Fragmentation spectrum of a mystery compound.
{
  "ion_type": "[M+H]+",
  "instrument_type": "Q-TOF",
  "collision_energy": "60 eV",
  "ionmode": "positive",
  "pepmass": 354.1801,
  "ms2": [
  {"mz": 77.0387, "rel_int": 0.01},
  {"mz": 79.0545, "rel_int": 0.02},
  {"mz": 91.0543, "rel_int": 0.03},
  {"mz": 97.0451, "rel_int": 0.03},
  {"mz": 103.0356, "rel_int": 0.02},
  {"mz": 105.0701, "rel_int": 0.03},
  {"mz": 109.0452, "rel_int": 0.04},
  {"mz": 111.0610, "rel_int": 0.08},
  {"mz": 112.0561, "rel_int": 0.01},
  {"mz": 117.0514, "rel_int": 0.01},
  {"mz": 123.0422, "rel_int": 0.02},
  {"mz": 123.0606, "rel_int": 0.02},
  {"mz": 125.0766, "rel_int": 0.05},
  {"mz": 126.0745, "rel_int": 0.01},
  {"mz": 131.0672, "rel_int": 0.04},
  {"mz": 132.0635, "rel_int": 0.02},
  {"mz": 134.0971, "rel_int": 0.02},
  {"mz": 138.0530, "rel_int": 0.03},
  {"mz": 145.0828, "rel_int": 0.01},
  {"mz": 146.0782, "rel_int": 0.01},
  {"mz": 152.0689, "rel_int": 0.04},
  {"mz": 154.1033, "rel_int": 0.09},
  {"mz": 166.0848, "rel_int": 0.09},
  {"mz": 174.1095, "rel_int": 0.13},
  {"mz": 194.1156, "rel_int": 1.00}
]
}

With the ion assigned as [M+H]+, the free molecule has mass 354.1801 - 1.0073 = 353.1728.
Of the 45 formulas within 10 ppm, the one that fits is C18H22F3N3O (+3.8 ppm, RDBE 8).
Here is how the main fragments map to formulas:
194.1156 C9H15F3N+, loss of C9H8N2O
174.1095 C9H14F2N+, loss of C9H9FN2O
166.0848 C7H11F3N+, loss of C11H12N2O
152.0689 C6H9F3N+, loss of C12H14N2O
131.0672 C7H9F2+, loss of C11H14FN3O
125.0766 C8H10F+, loss of C10H13F2N3O
111.0610 C7H8F+, loss of C11H15F2N3O
Fragment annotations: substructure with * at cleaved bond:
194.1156 *CN1CCC(C(F)(F)F)C(C)(C)C1
ID: Cn1c(CN2CCC(C(F)(F)F)C(C)(C)C2)nc2ccccc2c1=O  FORMULA: C18H22F3N3O
